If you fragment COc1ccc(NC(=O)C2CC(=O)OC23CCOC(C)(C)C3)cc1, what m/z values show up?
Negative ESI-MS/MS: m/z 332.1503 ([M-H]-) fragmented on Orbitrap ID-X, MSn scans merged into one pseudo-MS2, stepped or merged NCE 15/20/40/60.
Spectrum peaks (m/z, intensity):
78.0346 [13%] "C5H4N-", 96.0088 [4%] "C4H2NO2-", 106.0295 [19%] "C6H4NO-", 107.0372 [12%] "C6H5NO-", 134.0241 [100%] "C7H4NO2-", 144.0450 [5%] "C9H6NO-", 160.0398 [6%] "C9H6NO2-", 161.0474 [77%] "C9H7NO2-", 176.0710 [35%] "C10H10NO2-", 188.0345 [12%] "C10H6NO3-", 189.0424 [30%] "C10H7NO3-", 204.0655 [83%] "C11H10NO3-"
